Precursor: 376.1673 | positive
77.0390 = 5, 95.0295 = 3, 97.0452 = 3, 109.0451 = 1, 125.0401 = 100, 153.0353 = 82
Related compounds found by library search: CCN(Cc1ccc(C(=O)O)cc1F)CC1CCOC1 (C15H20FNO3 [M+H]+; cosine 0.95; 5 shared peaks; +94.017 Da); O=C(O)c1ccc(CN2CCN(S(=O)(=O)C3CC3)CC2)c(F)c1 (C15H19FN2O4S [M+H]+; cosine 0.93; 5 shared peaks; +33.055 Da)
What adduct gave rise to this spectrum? [M+H]+
Proposed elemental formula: C19H22FN3O4
Fragment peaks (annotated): 153.0353 C8H6FO2+; 125.0401 C7H6FO+; 95.0295 C6H4F+; 77.0390 C6H5+
SMILES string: c1c(C(=O)O)ccc(CN2CCC(OC)(c3nc(C4CC4)no3)CC2)c1F
Instrument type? Bruker timsTOF Pro 2
Which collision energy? 60 eV
Collision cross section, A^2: 195.6
